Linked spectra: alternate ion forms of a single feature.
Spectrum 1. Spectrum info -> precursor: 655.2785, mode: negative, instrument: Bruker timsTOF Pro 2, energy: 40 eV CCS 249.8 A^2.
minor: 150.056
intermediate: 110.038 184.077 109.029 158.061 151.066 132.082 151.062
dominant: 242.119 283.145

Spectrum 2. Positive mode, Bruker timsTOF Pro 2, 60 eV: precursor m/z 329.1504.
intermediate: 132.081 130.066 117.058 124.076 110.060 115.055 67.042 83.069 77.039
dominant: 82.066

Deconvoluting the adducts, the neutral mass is 328.1429 from 655.2785 as [2M-H]-, 328.1431 from 329.1504 as [M+H]+.
1. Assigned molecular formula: C18H20N2O4
2. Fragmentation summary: from the [2M-H]- precursor, 283.145 C17H19N2O2-; 242.119 C15H16NO2-; 184.077 C12H10NO-; 158.061 C10H8NO-; 132.082 C9H10N-
3. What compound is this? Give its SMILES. Cc1noc(C)c1C(C)C(=O)N1CCC(C(=O)O)c2ccccc21
4. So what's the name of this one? 1-[2-(3,5-dimethyl-1,2-oxazol-4-yl)propanoyl]-1,2,3,4-tetrahydroquinoline-4-carboxylic acid
